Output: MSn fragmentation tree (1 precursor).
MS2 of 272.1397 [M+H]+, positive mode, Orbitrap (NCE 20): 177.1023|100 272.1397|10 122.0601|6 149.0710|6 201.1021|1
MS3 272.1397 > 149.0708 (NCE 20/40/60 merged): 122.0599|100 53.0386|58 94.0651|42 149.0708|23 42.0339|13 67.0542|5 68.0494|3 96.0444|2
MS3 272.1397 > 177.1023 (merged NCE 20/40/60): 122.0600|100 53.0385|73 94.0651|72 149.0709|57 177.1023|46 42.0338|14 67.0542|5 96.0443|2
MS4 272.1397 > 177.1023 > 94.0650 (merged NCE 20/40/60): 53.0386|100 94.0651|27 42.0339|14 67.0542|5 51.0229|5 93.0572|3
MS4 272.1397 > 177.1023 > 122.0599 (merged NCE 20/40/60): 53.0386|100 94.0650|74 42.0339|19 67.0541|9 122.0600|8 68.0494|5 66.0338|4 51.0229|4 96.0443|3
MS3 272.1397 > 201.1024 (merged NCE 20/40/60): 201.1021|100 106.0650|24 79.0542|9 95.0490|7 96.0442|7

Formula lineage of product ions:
C15H18N3O2+ -(C7H9NO)-> C8H9N2O+
C15H18N3O2+ -(C5H5NO)-> C10H13N2O+ -(C4H5NO)-> C6H8N+
C15H18N3O2+ -(C5H5NO)-> C10H13N2O+ -(C3H5N)-> C7H8NO+
Q: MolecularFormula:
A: C15H17N3O2
Q: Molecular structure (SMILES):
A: c1(C2CC2)nc(C)c(C(=O)N(CC)c2ccncc2)o1
